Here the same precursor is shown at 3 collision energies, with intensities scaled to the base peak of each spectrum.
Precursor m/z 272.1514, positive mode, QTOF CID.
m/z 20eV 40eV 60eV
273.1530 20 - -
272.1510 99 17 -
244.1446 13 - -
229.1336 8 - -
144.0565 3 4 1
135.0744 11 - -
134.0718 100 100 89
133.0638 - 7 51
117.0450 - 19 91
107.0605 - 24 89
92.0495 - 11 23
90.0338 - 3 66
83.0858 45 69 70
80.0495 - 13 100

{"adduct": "[M+H]+", "fragments": "92.0495 C6H6N+, 90.0338 C6H4N+, 83.0858 C6H11+, 80.0495 C5H6N+", "formula": "C14H17N5O", "smiles": "O=C(Nc1cccc(-n2cnnn2)c1)C1CCCCC1", "name": "N-[3-(1H-1,2,3,4-tetrazol-1-yl)phenyl]cyclohexanecarboxamide"}
